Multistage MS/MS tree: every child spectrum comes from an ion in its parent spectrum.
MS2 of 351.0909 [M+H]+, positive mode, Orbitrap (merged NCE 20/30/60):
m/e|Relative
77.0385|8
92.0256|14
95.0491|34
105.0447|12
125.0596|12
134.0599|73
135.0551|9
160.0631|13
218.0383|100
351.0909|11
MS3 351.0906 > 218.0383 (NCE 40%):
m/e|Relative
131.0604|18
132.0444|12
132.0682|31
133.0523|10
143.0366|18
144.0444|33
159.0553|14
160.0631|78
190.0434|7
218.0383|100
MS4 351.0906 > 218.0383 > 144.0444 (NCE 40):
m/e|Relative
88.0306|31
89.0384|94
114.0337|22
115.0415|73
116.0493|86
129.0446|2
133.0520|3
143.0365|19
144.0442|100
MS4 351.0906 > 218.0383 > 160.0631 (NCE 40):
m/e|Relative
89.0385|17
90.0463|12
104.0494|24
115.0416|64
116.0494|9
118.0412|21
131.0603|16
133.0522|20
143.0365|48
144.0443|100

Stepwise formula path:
C18H15N4O2S+ -(C8H7NO)-> C10H8N3OS+
Formula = C18H14N4O2S
Smiles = COc1ccc(C2Nn3c(nnc3-c3cc4ccccc4o3)S2)cc1
